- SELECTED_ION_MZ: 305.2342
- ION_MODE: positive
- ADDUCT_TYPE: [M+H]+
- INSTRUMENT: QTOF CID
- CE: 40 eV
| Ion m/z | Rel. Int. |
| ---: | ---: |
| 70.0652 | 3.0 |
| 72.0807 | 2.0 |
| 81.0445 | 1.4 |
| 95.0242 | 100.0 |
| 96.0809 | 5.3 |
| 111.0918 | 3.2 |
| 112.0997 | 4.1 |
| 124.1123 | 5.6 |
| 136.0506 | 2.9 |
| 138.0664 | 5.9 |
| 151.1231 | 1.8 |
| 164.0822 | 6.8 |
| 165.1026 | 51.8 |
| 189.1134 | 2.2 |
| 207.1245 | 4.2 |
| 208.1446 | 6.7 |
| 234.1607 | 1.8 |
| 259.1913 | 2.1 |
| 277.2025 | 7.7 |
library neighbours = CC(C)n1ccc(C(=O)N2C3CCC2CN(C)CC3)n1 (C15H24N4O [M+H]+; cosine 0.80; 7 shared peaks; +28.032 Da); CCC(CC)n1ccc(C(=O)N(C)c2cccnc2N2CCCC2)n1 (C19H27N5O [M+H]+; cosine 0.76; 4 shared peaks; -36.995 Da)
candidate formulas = C17H28N4O (+2.0 ppm), C17H36S2 (+3.6 ppm), C16H32O5 (+6.4 ppm); 8 CHNOPSFCl formulas within 10 ppm
formula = C17H28N4O
smiles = CCC(CC)n1ccc(C(=O)N2CCC(N3CCCC3)C2)n1
